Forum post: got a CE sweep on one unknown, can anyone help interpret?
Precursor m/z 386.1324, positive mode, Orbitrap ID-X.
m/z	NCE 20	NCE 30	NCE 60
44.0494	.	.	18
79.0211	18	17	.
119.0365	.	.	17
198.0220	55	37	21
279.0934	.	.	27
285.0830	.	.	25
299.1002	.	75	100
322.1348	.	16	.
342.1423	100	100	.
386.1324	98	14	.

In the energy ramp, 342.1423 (C19H18F2N3O+) starts as the base peak and 299.1002 (C17H13F2N2O+) ends as it.
1. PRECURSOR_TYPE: [M+H]+
2. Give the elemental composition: C20H17F2N3O3
3. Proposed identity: Sarafloxacin
4. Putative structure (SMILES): O=C(O)c1cn(-c2ccc(F)cc2)c2cc(N3CCNCC3)c(F)cc2c1=O
